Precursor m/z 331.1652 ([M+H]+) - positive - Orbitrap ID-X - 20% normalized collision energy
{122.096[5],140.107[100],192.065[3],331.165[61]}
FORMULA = C18H22N2O4
FRAGMENTS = 140.107 C8H14NO+, 122.096 C8H12N+
GROUPS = ester, amide, methoxy, secondary amine, benzene ring, piperidine, furan
NAME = methyl 5-[3-(piperidin-4-yl)propanamido]-1-benzofuran-2-carboxylate
SMILES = COC(=O)c1cc2cc(NC(=O)CCC3CCNCC3)ccc2o1
